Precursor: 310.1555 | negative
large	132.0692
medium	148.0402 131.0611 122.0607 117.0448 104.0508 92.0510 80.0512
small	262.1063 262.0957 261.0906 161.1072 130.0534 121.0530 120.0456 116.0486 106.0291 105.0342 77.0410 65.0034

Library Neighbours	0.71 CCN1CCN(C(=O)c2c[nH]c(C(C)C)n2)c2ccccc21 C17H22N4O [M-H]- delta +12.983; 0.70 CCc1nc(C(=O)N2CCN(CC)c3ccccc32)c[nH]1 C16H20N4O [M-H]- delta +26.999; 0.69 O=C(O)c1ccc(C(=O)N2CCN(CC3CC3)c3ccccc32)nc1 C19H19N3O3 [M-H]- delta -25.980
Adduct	[M-H]-
Formula	C18H21N3O2
Fragments	148.0402 C8H6NO2-; 132.0692 C8H8N2-; 131.0611 C8H7N2-
Smiles	c1(C)cc(C)[nH]c(=O)c1C(=O)N1CCN(CC)c2ccccc21
Instrument	Bruker timsTOF Pro 2
Collision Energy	60 eV
Ccs	175.6
